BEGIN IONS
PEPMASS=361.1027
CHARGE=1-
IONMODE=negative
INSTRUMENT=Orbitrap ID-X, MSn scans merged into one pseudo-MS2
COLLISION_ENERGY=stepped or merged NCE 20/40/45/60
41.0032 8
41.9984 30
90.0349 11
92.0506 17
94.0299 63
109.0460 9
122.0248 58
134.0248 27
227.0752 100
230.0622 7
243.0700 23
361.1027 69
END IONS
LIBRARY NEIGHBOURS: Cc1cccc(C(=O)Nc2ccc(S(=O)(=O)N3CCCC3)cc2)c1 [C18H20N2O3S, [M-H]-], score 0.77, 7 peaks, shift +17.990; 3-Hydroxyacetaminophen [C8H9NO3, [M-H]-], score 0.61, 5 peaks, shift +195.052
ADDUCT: [M-H]-
FORMULA: C18H19FN2O3S
PRECURSOR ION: C18H18FN2O3S-
FRAGMENTS: 109.0460 C7H6F-, 92.0506 C6H6N-, 90.0349 C6H4N-, 41.9984 CNO-
SMILES: Cc1cc(C(=O)Nc2ccc(S(=O)(=O)N3CCCC3)cc2)ccc1F
NAME: 4-fluoro-3-methyl-N-[4-(pyrrolidine-1-sulfonyl)phenyl]benzamide
